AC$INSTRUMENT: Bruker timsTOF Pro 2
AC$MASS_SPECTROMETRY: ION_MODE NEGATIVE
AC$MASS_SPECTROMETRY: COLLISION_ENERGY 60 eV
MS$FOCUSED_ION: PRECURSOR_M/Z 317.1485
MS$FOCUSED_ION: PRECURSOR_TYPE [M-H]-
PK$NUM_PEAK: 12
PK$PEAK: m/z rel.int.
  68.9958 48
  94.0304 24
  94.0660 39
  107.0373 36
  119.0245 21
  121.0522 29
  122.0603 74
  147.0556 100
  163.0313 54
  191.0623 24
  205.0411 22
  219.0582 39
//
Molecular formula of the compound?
C15H21F3N2O2
Moieties:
amide; pyridine; trifluoromethyl
Best-matching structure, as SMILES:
CCc1cc(C(=O)NC(CC(C)(C)C)C(F)(F)F)cc(=O)[nH]1
